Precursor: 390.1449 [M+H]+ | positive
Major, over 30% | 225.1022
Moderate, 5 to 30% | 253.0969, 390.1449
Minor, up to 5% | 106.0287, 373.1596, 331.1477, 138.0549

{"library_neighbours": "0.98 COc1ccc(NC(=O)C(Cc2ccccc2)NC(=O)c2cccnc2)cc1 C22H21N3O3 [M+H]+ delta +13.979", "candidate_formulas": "C22H19N3O4 (+0.2 ppm), C15H33ClNO2PS2 (-0.7 ppm), C13H28ClN3O6S (-2.9 ppm), C10H22F3N9S2 (-4.0 ppm); 60 CHNOPSFCl formulas within 5 ppm", "formula": "C22H19N3O4", "fragments": "253.0969 C15H13N2O2+, 225.1022 C14H13N2O+, 106.0287 C6H4NO+", "rdbe": "15", "smiles": "O=C(NC(Cc1ccccc1)C(=O)Nc1ccc2c(c1)OCO2)c1cccnc1", "instrument": "Orbitrap ID-X", "collision_energy": "20% (normalized)"}
